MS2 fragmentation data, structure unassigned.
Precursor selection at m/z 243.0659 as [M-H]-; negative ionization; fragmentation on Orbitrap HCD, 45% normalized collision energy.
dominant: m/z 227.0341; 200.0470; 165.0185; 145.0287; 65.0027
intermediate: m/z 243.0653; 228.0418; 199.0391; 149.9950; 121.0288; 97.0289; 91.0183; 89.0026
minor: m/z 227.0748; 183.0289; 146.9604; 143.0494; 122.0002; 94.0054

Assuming [M-H]-, what neutral mass results? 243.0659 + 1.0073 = 244.0732 Da.
Of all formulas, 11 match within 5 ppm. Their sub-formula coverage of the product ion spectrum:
C12H14F2OS -0.7 ppm, 77%
C14H12O4 -1.6 ppm, 99%
C8H13N4O3P +2.7 ppm, 45%
C6H14ClFN4O3 -2.7 ppm, 46%
C7H12N6O2S -4.4 ppm, 55%
The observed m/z 97.0289 matches C5H5O2-, which is contained in C14H12O4 and absent from C12H14F2OS.
Note: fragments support C14H12O4 best. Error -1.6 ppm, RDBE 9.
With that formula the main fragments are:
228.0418 C13H8O4-, loss of a methyl radical (CH3)
227.0341 C13H7O4-, loss of CH4
200.0470 C12H8O3-, loss of C2H3O
165.0185 C8H5O4-, loss of benzene (C6H6)
149.9950 C7H2O4-, loss of C7H9
121.0288 C7H5O2-, loss of C7H6O2
97.0289 C5H5O2-, loss of C9H6O2
91.0183 C6H3O-, loss of C8H8O3
89.0026 C6HO-, loss of C8H10O3
Fragments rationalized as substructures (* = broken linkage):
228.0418 *Oc1cc(O)c(C(=O)c2ccccc2)c(O)c1
227.0341 *Oc1cc(O)c(C(=O)c2ccccc2)c(O)c1
165.0185 *C(=O)c1c(O)cc(OC)cc1O
149.9950 *Oc1cc(O)c(C(*)=O)c(O)c1
State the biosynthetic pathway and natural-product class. Polyketides / Phloroglucinols
The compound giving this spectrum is Cotoin, C14H12O4, SMILES COc1cc(O)c(C(=O)c2ccccc2)c(O)c1.
